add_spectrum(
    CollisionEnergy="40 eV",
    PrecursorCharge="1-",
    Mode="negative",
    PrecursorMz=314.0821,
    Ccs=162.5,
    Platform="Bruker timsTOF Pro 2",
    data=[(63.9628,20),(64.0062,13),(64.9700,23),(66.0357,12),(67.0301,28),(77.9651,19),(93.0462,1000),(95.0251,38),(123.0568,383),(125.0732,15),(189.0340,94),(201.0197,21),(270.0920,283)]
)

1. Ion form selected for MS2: [M-H]-
2. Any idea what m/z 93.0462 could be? C5H5N2-
3. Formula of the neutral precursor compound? C12H17N3O5S
4. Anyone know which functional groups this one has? carboxylic acid, sulfonamide, piperidine, pyrazole
5. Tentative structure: O=C(O)C1CCCN(S(=O)(=O)c2cnn3c2OCCC3)C1
